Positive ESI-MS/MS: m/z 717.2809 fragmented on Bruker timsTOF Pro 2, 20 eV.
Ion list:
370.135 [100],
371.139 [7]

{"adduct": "[2M+Na]+", "formula": "C15H20F3N3O3", "rdbe": "6"}
